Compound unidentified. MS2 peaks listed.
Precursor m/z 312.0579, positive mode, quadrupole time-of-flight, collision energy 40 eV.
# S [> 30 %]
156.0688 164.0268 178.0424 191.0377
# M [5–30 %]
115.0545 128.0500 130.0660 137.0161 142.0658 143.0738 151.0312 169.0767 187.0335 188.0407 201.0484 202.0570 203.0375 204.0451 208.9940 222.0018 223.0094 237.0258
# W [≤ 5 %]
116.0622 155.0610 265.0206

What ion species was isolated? [M+H]+. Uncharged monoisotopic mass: 311.0495. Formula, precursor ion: C13H15ClN3O2S+. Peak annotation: 237.0258 C11H10ClN2S+; 223.0094 C10H8ClN2S+; 208.9940 C9H6ClN2S+; 191.0377 C10H8ClN2+; 156.0688 C10H8N2+. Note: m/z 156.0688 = C10H8N2+. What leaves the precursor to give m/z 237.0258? C2H5NO2. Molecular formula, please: C13H14ClN3O2S. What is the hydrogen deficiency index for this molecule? 8. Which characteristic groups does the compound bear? amide, thioether, benzene ring, imidazole, aryl chloride. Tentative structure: CONC(=O)CSc1nccn1-c1cccc(Cl)c1C.
